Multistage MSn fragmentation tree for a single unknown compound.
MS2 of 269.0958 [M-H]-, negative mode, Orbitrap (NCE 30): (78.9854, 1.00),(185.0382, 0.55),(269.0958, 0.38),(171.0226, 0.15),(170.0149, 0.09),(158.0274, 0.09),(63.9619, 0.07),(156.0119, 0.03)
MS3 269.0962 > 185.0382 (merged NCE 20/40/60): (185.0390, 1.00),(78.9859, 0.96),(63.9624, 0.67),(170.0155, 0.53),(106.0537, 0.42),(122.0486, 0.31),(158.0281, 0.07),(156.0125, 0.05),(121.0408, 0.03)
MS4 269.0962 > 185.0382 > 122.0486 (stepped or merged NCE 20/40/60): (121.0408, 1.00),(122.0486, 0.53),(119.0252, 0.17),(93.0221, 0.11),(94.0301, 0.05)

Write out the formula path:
C12H17N2O3S- -(C5H8O)-> C7H9N2O2S-
1. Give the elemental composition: C12H18N2O3S
2. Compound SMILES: CS(=O)(=O)c1ccc(NCC2(O)CCCC2)nc1
